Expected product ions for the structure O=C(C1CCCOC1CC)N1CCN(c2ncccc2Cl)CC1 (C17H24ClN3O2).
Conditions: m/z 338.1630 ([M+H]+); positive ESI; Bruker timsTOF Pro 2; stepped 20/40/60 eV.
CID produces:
low (≤ 5 %):
71.0505 [C4H7O+],111.9957 [C5H3ClN+],196.0642 [C9H11ClN3+]
mid (5–30 %):
95.0864 [C7H11+],113.0969 [C7H13O+],141.0917 [C8H13O2+],181.0534 [C9H10ClN2+],182.0490 [C8H9ClN3+],224.0595 [C10H11ClN3O+],280.1219 [C14H19ClN3O+]
high (> 30 %):
155.0380 [C7H8ClN2+],198.0800 [C9H13ClN3+],338.1634 [C17H25ClN3O2+]
CCS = 179.7
